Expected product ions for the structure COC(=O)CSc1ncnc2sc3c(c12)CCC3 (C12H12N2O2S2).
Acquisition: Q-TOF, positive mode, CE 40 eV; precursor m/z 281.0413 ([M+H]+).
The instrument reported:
- 192.9895/100%
- 207.0050/91%
- 189.0487/73%
- 221.0211/68%
- 187.0333/37%
- 188.0402/27%
- 205.9975/24%
- 173.0175/22%
- 193.9982/21%
- 216.0352/20%
- 281.0420/17%
- 209.0051/15%
- 223.0209/14%
- 175.0328/10%
- 182.0092/10%
- 181.0017/10%
